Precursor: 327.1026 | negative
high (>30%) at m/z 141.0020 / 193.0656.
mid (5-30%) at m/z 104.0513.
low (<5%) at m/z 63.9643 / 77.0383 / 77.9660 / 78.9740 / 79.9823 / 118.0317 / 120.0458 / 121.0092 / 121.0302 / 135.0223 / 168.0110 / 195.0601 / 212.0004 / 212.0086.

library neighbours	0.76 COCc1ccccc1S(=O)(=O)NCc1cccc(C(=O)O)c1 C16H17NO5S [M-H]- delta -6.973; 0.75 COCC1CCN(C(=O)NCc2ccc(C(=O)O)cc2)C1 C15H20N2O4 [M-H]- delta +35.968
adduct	[M-H]-
candidate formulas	C14H20N2O5S (+1.8 ppm), C8H18F5N4O2P (+3.4 ppm), C17H25ClS2 (+3.8 ppm), C10H20N2O10 (-5.8 ppm), C15H21O6P (+7.0 ppm); 68 CHNOPSFCl formulas within 10 ppm
formula	C14H20N2O5S
precursor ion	C14H19N2O5S-
fragments	168.0110 C7H6NO2S-; 121.0302 C7H5O2-; 104.0513 C7H6N-; 77.9660 NO2S-; 63.9643 O2S-
groups	carboxylic acid; sulfonamide; benzene ring; morpholine
smiles	CC1(C)CN(S(=O)(=O)NCc2cccc(C(=O)O)c2)CCO1
instrument	Bruker timsTOF Pro 2
collision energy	40 eV
ccs	174.2
